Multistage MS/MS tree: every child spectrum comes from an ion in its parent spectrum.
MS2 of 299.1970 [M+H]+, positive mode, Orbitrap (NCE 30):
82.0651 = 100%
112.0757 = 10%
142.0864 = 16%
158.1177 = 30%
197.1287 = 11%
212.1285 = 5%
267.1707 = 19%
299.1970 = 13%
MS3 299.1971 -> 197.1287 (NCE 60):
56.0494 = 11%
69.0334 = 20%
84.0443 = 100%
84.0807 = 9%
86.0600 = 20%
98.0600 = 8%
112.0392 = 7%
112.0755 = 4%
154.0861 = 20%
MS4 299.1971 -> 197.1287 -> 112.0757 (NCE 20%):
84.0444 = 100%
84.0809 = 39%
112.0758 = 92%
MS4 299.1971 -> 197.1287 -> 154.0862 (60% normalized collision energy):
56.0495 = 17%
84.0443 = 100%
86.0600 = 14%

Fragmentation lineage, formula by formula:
C15H27N2O4+ -(C5H10O2)-> C10H17N2O2+ -(C4H7NO)-> C6H10NO+
C15H27N2O4+ -(C5H10O2)-> C10H17N2O2+ -(C2H5N)-> C8H12NO2+
Q: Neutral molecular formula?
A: C15H26N2O4
Q: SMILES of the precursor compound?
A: CON1CCC(C(=O)N2CCOC(C3CCCO3)C2)CC1
